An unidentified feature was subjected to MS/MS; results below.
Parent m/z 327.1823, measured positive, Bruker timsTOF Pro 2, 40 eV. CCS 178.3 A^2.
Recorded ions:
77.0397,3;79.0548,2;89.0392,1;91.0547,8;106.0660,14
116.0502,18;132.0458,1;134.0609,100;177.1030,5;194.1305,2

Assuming [M+H]+, what neutral mass results? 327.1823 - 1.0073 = 326.1750 Da.
Of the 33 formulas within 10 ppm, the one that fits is C18H22N4O2 (+2.3 ppm, RDBE 10).
Main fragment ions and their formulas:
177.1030 C10H13N2O+, loss of C8H10N2O
134.0609 C8H8NO+, loss of C10H15N3O
116.0502 C8H6N+, loss of C10H17N3O2
106.0660 C7H8N+, loss of C11H15N3O2
91.0547 C7H7+, loss of C11H16N4O2
Substructure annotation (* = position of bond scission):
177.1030 *Cc1cccc(N2CCOCC2)n1
134.0609 *C(=O)c1ccccc1NC
106.0660 *c1ccccc1NC
What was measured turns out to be CNc1ccccc1C(=O)NCc1cccc(N2CCOCC2)n1, i.e. C18H22N4O2.
